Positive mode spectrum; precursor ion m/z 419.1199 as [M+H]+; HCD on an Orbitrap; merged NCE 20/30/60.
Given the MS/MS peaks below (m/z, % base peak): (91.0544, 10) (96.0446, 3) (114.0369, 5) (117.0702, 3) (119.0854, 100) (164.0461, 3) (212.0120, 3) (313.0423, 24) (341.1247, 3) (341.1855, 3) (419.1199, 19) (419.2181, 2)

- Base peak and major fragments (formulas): 313.0423 C11H13N4O3S2+; 119.0854 C9H11+; 91.0544 C7H7+
- Annotate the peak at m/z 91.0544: C7H7+
- Formula: C19H22N4O3S2
- SMILES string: Cc1ccc(C)c(Cn2nc3ccc(S(=O)(=O)N4CCSCC4)cn3c2=O)c1
